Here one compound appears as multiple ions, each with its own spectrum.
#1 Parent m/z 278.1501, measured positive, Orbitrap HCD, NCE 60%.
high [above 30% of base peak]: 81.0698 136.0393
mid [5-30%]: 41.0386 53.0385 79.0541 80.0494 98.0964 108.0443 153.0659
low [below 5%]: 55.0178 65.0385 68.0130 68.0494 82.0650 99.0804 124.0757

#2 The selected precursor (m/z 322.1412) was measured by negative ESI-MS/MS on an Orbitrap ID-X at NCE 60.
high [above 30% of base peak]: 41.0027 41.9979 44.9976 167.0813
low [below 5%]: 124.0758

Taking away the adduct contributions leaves 277.1428 from 278.1501 as [M+H]+, 277.1430 from 322.1412 as [M+HCOO]-.
formula: C14H19N3O3
fragments: from the [M+HCOO]- precursor, 41.9979 CNO-, 41.0027 C2HO-
smiles: C1CCCCC1(NC(=O)c1cc(C2CC2)no1)C(N)=O
